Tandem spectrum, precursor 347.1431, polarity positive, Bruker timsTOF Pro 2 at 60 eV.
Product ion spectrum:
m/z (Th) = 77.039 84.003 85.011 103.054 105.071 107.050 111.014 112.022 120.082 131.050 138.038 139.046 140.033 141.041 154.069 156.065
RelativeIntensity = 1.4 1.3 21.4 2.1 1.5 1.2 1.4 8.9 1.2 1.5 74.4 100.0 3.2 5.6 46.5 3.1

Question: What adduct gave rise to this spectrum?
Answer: [M+H]+
Question: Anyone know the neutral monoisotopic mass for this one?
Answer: 346.1351
Question: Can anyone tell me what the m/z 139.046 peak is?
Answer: C7H9NS+
Question: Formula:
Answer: C18H22N2O3S
Question: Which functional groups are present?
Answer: carboxylic acid; amide; benzene ring; thiazole
Question: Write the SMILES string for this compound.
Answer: CC(C)c1nc(C(C)NC(=O)CCc2ccc(C(=O)O)cc2)cs1
Question: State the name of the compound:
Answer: 4-[2-({1-[2-(propan-2-yl)-1,3-thiazol-4-yl]ethyl}carbamoyl)ethyl]benzoic acid
